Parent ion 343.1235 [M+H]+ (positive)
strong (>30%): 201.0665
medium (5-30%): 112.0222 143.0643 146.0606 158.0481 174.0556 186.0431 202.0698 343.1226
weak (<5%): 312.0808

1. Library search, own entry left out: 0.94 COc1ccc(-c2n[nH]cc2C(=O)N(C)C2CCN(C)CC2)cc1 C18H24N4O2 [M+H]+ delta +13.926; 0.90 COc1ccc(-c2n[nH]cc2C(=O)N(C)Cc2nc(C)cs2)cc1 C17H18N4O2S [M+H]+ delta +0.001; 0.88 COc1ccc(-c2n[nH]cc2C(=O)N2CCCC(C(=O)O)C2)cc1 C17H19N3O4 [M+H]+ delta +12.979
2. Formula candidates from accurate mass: C14H25ClFO4P (-0.2 ppm), C18H24Cl2O2 (+2.6 ppm), C11H17F3N4O5 (+3.3 ppm), C16H20ClF5 (-3.3 ppm), C17H18N4O2S (+3.4 ppm); 78 CHNOPSFCl formulas within 10 ppm
3. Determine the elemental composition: C17H18N4O2S
4. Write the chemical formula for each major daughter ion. 201.0665 C11H9N2O2+; 186.0431 C10H6N2O2+; 158.0481 C9H6N2O+; 143.0643 C6H11N2S+; 112.0222 C5H6NS+
5. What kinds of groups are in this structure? amide; methoxy; benzene ring; pyrazole; thiazole
6. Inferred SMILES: COc1ccc(-c2n[nH]cc2C(=O)N(C)Cc2csc(C)n2)cc1
7. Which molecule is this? 3-(4-methoxyphenyl)-N-methyl-N-[(2-methyl-1,3-thiazol-4-yl)methyl]-1H-pyrazole-4-carboxamide
8. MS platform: Bruker timsTOF Pro 2
9. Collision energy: 20/40/60 eV combined
